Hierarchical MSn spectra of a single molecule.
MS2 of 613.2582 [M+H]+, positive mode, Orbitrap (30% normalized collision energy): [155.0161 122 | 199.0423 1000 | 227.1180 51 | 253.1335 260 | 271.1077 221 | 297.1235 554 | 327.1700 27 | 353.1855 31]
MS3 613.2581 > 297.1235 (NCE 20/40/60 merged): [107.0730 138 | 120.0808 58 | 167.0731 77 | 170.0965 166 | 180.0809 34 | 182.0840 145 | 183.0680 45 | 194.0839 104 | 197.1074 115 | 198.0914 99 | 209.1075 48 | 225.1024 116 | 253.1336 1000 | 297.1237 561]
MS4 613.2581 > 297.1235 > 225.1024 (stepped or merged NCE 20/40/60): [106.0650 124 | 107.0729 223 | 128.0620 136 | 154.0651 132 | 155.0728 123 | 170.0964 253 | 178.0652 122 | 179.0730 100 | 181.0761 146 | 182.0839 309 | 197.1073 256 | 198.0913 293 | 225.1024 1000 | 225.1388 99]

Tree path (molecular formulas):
C32H41N2O8S+ -(C15H24O5S)-> C17H17N2O3+ -(C3H4O2)-> C14H13N2O+
Q: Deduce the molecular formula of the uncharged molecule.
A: C32H40N2O8S
Q: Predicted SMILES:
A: Cc1ccc(S(=O)(=O)OCCOCCOCCOc2ccc(C=Cc3ccc(N(C)C(=O)OC(C)(C)C)cc3)cn2)cc1
